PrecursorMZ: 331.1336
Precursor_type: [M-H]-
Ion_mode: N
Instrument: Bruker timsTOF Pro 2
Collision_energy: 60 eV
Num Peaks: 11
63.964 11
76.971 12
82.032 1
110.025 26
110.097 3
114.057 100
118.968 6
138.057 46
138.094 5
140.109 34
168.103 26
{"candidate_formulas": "C14H24N2O5S (+0.9 ppm), C9H25ClN6O3S (+3.4 ppm), C10H20N8O3S (+8.9 ppm), C17H26ClFOS (+9.6 ppm); 58 CHNOPSFCl formulas within 10 ppm", "formula": "C14H24N2O5S", "groups": "carboxylic acid; amide; sulfonamide; pyrrolidine", "smiles": "CC1CCC(NS(=O)(=O)CC(=O)N2CCCC2C(=O)O)CC1"}
